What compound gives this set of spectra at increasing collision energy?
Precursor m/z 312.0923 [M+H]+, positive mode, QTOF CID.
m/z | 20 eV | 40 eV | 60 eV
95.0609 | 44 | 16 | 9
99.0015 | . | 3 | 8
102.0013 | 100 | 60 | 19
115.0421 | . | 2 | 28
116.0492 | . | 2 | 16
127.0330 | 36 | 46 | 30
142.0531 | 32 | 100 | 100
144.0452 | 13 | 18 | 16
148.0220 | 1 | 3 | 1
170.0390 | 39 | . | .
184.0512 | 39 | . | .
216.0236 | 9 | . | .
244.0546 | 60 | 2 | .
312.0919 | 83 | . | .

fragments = 244.0546 C12H10N3OS+, 184.0512 C10H6N3O+, 127.0330 C5H7N2S+, 116.0492 C8H6N+, 115.0421 C8H5N+, 95.0609 C5H7N2+
formula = C15H13N5OS
smiles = S(CCn1cccn1)c1nnc(-c2c[nH]c3ccccc23)o1
